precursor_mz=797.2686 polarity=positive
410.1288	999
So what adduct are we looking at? [2M+Na]+. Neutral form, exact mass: 387.1394. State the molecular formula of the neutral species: C20H19F2N3O3. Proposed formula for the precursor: C40H38F4N6NaO6+. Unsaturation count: 12. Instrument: Bruker timsTOF Pro 2. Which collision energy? 40 eV. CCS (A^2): 260.4.
